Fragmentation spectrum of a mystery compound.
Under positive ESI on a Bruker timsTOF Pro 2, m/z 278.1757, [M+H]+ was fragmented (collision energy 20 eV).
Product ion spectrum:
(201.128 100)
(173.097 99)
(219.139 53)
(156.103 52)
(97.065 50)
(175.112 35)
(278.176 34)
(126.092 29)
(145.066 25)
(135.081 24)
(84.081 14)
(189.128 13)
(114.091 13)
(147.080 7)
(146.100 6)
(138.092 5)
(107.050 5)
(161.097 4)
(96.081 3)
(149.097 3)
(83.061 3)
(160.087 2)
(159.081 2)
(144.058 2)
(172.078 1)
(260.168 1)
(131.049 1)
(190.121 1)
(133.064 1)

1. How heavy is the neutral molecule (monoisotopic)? 277.1678
2. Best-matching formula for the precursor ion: C16H24NO3+
3. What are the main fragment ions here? 219.139 C14H19O2+, 201.128 C14H17O+, 175.112 C12H15O+, 173.097 C12H13O+, 156.103 C8H14NO2+, 145.066 C10H9O+, 126.092 C7H12NO+, 97.065 C6H9O+
4. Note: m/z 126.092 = C7H12NO+
5. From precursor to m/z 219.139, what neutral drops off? C2H5NO
6. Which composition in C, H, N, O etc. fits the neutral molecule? C16H23NO3
7. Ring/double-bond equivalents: 6
8. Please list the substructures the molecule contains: amide, benzene ring
9. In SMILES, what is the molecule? CCOc1ccc(C2(CNC(C)=O)CCOCC2)cc1
